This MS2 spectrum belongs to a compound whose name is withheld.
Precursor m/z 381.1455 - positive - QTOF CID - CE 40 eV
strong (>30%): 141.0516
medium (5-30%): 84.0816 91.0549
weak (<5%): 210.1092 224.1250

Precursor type [M+H]+; M(neutral) = 381.1455 - 1.0073 = 380.1382 Da.
formula_candidates=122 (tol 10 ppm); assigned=C19H22F2N2O2S; error=+3.2 ppm; rdbe=9
Breaking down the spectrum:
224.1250 C13H16F2N+, loss of C6H7NO2S
141.0516 C8H7F2+, loss of C11H16N2O2S
84.0816 C5H10N+, loss of C14H13F2NO2S; tetrahydropyridinium (piperidine type)
Fragment-to-structure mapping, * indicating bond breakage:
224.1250 *C1CCCN(Cc2ccc(C(F)F)cc2)C1
141.0516 *Cc1ccc(C(F)F)cc1
84.0816 *C1CCCN(*)C1
Structure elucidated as c1ccc(NS(=O)(=O)C2CCCN(Cc3ccc(C(F)F)cc3)C2)cc1; its formula is C19H22F2N2O2S.
Isomers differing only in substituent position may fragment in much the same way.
